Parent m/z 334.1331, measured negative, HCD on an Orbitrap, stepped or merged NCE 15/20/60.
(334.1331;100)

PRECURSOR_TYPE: [M+Cl]-. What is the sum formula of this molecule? C17H21N3O2.
